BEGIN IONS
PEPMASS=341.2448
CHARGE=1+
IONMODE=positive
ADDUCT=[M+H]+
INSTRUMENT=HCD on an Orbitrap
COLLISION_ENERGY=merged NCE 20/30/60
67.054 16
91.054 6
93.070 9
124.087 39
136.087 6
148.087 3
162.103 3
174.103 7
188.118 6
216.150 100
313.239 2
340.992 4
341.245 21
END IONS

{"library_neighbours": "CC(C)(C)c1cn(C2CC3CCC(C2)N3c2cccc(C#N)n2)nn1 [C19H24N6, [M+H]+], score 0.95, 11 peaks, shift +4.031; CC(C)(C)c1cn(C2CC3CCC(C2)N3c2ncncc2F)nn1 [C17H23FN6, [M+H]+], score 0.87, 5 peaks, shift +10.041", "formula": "C19H28N6", "rdbe": "9", "groups": "piperidine, pyrrolidine, pyrimidine", "smiles": "Cc1cc(C)nc(N2C3CCC2CC(n2cc(C(C)(C)C)nn2)C3)n1"}
